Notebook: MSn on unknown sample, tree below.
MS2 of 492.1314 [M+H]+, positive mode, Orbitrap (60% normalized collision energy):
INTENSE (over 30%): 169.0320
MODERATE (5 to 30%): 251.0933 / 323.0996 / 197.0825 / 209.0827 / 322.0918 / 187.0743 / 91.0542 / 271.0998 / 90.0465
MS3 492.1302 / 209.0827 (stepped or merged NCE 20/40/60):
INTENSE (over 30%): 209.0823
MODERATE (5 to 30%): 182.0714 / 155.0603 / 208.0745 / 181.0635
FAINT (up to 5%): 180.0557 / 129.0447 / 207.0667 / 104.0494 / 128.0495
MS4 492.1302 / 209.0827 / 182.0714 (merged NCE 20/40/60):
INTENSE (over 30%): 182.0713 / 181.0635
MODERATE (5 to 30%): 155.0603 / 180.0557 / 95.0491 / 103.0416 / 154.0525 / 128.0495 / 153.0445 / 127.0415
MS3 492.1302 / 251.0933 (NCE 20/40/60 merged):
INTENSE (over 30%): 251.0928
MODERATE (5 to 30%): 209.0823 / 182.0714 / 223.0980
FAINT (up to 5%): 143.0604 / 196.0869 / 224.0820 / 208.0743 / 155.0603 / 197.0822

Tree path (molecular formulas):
C22H21F3N5O3S+, minus C10H12F3NO3S gives C12H9N4+, minus CHN gives C11H8N3+
1. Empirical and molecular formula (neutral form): C22H20F3N5O3S
2. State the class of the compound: Quinolines and derivatives / Quinolones and derivatives
3. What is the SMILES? CS(=O)(=O)c1cccc(CNc2nc(Nc3ccc4c(c3)CCC(=O)N4)ncc2C(F)(F)F)c1
